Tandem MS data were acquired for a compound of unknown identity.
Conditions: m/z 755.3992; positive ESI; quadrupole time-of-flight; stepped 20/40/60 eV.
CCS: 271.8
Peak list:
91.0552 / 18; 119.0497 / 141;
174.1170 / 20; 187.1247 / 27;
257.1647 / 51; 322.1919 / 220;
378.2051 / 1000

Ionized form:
[2M+H]+
Formula:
C20H23N7O
Structure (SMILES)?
c1(C(=O)NCC23CCCC2CN(c2ccc4nnnn4n2)C3)ccccc1C
